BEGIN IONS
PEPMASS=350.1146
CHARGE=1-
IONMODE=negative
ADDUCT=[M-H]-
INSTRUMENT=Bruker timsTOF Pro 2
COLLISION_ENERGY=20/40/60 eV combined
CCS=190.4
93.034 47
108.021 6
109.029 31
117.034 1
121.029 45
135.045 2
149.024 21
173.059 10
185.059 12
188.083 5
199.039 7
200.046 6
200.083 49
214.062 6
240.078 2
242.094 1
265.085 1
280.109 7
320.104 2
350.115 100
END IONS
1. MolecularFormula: C19H17N3O4
2. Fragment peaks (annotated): 200.083 C11H10N3O-, 149.024 C8H5O3-, 121.029 C7H5O2-, 109.029 C6H5O2-, 93.034 C6H5O-
3. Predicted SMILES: c1ccc2c(c1)OCC(C(=O)Nc1cc(-c3ccccc3OC)n[nH]1)O2
